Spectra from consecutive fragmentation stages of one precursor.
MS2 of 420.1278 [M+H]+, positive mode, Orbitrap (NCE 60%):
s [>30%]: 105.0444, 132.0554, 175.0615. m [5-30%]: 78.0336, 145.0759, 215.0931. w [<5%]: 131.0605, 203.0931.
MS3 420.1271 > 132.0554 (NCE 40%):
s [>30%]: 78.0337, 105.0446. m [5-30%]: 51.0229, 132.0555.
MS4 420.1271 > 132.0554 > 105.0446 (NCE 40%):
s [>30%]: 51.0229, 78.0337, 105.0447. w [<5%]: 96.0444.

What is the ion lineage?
C19H17F3N5O3+ -(C12H11F3N2O3)-> C7H6N3+ -(CHN)-> C6H5N2+
formula: C19H16F3N5O3
smiles: O=C(Cn1nc(-c2cccnc2)n(C2CC2)c1=O)Nc1ccc(OC(F)(F)F)cc1
